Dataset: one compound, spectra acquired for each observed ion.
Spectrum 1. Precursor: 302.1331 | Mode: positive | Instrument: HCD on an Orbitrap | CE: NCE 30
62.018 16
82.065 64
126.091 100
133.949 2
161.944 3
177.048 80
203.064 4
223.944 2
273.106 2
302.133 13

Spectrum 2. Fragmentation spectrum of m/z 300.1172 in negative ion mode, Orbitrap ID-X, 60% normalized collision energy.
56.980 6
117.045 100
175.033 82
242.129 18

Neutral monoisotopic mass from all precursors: 301.1258 from 302.1331 as [M+H]+, 301.1245 from 300.1172 as [M-H]-.
FORMULA: C16H19N3OS
FRAGMENTS: from the [M+H]+ precursor, 203.064 C11H11N2S+; 177.048 C9H9N2S+; 126.091 C7H12NO+; 82.065 C5H8N+
SMILES: O=C(CCC1CCNC1)Nc1ccc(-c2nccs2)cc1
